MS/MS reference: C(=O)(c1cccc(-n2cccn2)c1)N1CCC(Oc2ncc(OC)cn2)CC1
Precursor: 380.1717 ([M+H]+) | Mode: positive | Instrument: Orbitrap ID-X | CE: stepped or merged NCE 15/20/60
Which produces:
127.0501 [8%](C5H7N2O2+)  143.0605 [23%](C9H7N2+)
157.0760 [10%]  161.0711 [2%](C9H9N2O+)
171.0554 [70%](C10H7N2O+)  200.0820 [6%](C11H10N3O+)
254.1286 [100%](C15H16N3O+)  380.1709 [11%](C20H22N5O3+)
